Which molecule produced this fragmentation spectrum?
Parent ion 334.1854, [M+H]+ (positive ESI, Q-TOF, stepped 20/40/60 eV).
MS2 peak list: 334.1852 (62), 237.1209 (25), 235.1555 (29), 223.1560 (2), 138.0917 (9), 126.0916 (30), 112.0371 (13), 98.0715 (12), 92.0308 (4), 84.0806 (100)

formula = C14H22F3N5O
smiles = Cc1nc(C)n(C2CCCN(C(=O)CCNCC(F)(F)F)C2)n1
